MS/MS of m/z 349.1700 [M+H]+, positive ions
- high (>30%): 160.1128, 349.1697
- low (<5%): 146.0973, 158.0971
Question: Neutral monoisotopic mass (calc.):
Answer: 348.1620
Question: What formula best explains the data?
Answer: C17H24N4O2S
Question: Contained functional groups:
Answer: aniline nitrogen; sulfonamide; benzene ring; piperidine; pyrazole
Question: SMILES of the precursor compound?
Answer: CCn1cc(S(=O)(=O)N(C)C2CCCN(c3ccccc3)C2)cn1
Question: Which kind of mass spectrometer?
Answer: Bruker timsTOF Pro 2
Question: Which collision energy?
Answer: 20 eV
Question: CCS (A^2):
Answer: 188.3
